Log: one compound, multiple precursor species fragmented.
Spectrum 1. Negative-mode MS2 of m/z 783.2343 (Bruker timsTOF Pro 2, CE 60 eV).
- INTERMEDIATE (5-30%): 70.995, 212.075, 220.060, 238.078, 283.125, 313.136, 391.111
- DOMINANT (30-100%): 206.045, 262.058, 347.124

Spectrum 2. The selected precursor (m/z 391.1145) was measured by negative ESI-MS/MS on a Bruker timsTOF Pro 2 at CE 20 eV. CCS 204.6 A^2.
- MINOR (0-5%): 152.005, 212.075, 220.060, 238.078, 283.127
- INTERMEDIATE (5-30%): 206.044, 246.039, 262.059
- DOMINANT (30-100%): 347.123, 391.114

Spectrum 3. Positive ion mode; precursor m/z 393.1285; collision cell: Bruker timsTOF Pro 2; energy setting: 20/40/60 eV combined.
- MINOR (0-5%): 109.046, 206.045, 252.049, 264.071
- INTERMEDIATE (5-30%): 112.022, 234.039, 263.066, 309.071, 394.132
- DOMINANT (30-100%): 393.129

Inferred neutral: 392.1208 from 783.2343 as [2M-H]-; 392.1218 from 391.1145 as [M-H]-; 392.1212 from 393.1285 as [M+H]+
formula	C19H21FN2O4S
fragments	from the [2M-H]- precursor, 347.124 C18H20FN2O2S-; 206.045 C11H9FNS-
smiles	Cc1nc(Cc2ccc(F)cc2)sc1C(=O)N(CC(=O)O)C1CCOCC1
